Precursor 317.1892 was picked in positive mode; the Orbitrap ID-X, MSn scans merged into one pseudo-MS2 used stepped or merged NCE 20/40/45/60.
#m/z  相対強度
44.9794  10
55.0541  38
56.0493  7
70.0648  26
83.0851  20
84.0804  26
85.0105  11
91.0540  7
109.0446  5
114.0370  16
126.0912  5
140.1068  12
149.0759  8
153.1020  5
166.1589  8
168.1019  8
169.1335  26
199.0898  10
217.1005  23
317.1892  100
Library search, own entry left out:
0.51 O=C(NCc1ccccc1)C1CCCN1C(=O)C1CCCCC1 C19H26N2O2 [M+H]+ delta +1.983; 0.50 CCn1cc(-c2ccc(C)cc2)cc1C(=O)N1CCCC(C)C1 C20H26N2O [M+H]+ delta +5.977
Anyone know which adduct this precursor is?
[M+H]+
Formulas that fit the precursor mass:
C15H28N2O3S (-0.4 ppm), C18H24F4 (+1.6 ppm), C15H25F5O (-2.0 ppm), C23H24O (-2.5 ppm), C8H25FN8O2S (+4.4 ppm); 12 CHNOPSFCl formulas within 5 ppm
What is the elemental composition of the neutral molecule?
C15H28N2O3S
Identify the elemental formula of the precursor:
C15H29N2O3S+
Interpreted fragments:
217.1005 C9H17N2O2S+, 169.1335 C9H17N2O+, 140.1068 C8H14NO+, 114.0370 C5H8NS+, 84.0804 C5H10N+, 83.0851 C6H11+, 70.0648 C4H8N+, 55.0541 C4H7+
List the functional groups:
tertiary amine; sulfonamide; piperidine; morpholine
Proposed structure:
O=S(=O)(C1CCCCC1)N1CCC(N2CCOCC2)CC1
